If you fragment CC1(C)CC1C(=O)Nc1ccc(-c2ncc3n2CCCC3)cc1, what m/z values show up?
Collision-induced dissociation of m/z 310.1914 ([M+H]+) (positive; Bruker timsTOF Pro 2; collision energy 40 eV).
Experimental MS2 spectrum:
MAJOR, > 30 %: 213.126,214.134 [C13H16N3+],310.192 [C19H24N3O+]
MODERATE, 5–30 %: 240.114 [C14H14N3O+],294.161 [C18H20N3O+],295.168 [C18H21N3O+]
MINOR, ≤ 5 %: 96.082 [C6H10N+],172.087 [C10H10N3+],186.114 [C12H14N2+],199.123 [C13H15N2+],254.129 [C15H16N3O+],268.146 [C16H18N3O+],269.151 [C16H19N3O+],280.145 [C17H18N3O+],282.197 [C18H24N3+]
